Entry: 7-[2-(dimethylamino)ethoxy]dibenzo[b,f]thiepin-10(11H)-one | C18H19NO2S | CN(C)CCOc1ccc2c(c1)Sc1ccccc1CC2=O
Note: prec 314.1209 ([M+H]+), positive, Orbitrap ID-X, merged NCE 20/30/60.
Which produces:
# | M/Z | height
1 | 42.034 | 4
2 | 44.049 | 14
3 | 45.057 | 2
4 | 57.057 | 3
5 | 70.065 | 9
6 | 72.080 | 100
7 | 185.042 | 7
8 | 213.037 | 3
9 | 241.032 | 4
10 | 269.063 | 12
11 | 314.121 | 68
